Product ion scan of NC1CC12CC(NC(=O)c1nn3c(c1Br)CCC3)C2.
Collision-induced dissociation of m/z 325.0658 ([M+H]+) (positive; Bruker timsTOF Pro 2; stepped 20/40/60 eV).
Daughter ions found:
212.9666	100
296.0390	12
270.0237	10
96.0815	10
325.0661	7
78.0470	4
156.9292	3
105.0342	3
229.9934	3
77.0397	3
